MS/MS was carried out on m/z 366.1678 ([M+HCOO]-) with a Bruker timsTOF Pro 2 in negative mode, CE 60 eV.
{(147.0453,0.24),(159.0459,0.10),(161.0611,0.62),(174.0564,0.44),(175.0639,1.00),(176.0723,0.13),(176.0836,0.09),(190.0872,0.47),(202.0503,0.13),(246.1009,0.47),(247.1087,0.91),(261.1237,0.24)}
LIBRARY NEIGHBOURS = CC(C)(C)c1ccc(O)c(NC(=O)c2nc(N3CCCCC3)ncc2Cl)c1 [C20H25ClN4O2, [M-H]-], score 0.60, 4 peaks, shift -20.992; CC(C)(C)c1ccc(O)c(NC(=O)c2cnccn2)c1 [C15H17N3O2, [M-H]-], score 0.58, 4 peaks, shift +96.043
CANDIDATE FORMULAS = C16H23N3O4 (+2.3 ppm), C14H20FN7O (-5.4 ppm), C9H20FN9O3 (+7.1 ppm); 26 CHNOPSFCl formulas within 10 ppm
FORMULA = C16H23N3O4
FRAGMENTS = 247.1087 C13H15N2O3-, 175.0639 C10H9NO2-, 161.0611 C10H9O2-
SMILES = C=CCc1cc(CNC(=O)C(C)NC(N)=O)cc(OC)c1OC
